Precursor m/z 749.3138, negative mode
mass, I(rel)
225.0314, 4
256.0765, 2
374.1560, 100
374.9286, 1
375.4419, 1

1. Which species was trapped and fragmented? [2M-H]-
2. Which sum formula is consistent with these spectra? C19H25N3O3S
3. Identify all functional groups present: sulfonamide, urea, benzene ring
4. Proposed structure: Cc1ccc(CN(C)C(=O)NC(C)c2ccc(S(N)(=O)=O)cc2)c(C)c1
5. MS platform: Bruker timsTOF Pro 2
6. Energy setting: 40 eV
7. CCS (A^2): 266.3
